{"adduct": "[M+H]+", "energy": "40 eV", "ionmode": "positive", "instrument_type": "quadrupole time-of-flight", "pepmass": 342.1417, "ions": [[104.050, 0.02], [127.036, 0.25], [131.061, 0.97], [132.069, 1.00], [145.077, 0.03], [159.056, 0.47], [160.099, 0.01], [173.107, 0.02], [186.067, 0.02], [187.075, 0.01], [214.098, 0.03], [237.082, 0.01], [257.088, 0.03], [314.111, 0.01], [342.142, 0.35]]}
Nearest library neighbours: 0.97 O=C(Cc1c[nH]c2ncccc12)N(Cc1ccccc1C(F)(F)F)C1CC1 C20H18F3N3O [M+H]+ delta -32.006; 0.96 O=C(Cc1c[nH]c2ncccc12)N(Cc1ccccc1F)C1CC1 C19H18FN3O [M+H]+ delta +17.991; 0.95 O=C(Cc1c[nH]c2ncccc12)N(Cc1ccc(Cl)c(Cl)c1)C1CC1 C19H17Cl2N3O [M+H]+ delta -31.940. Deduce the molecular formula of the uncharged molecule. C19H17F2N3O. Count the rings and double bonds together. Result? 12. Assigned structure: O=C(Cc1c[nH]c2ncccc12)N(Cc1ccc(F)cc1F)C1CC1. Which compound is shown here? N-cyclopropyl-N-[(2,4-difluorophenyl)methyl]-2-{1H-pyrrolo[2,3-b]pyridin-3-yl}acetamide.
